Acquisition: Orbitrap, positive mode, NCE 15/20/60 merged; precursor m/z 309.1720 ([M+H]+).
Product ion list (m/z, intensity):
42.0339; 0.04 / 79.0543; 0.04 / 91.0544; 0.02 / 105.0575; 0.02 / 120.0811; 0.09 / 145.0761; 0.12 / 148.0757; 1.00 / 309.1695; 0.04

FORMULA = C18H20N4O
SMILES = CN(C)c1ccc(C(=O)NCc2nn(C)c3ccccc23)cc1
NAME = 4-(DIMETHYLAMINO)-N-[(1-METHYL-1H-INDAZOL-3-YL)METHYL]BENZAMIDE
